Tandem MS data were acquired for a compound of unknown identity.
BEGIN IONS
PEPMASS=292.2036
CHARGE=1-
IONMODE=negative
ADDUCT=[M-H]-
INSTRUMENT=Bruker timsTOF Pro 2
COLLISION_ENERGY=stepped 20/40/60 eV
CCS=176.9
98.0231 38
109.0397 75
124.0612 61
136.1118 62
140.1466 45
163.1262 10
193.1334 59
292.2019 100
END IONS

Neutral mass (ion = [M-H]-): 292.2036 + 1.0073 = 293.2109 Da.
We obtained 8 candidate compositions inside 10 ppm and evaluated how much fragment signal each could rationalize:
C9H27N9S -0.5 ppm, 21%
C16H27N3O2 +1.9 ppm, 67%
C14H32NO3P -3.8 ppm, 20%
C15H32ClNO2 -4.4 ppm, 20%
C9H24FN9O +7.1 ppm, 48%
best_formula=C16H27N3O2 ppm_error=+1.9 rdbe=5
The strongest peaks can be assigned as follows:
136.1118 C9H14N-, loss of C7H12N2O2
109.0397 C5H5N2O-, loss of C11H21NO
The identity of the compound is C(C)(C1CCCCC1)N(C)C(=O)Nc1c(CC)noc1C, formula C16H27N3O2.
